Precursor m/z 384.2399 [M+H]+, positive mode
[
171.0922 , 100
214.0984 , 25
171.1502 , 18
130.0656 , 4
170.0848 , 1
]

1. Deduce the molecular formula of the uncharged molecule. C21H29N5O2
2. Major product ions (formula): 214.0984 C12H12N3O+; 171.1502 C9H19N2O+; 171.0922 C11H11N2+
3. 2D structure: Cn1ccnc1C(NC(=O)N1CCN(CC2CCCO2)CC1)c1ccccc1
4. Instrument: Bruker timsTOF Pro 2
5. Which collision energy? 40 eV
6. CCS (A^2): 191.3
